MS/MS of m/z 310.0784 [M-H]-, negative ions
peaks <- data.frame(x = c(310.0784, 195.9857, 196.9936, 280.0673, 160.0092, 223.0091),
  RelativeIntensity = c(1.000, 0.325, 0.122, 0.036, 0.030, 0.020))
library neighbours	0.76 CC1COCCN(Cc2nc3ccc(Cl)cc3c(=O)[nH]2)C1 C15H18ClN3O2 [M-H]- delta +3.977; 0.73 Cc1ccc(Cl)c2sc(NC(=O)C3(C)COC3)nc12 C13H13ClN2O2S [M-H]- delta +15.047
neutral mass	311.0859
formula	C14H18ClN3OS
smiles	c12nc(NCCN3CCOCC3)sc1cc(Cl)cc2C
instrument	Orbitrap ID-X
collision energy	NCE 20/45/60 merged
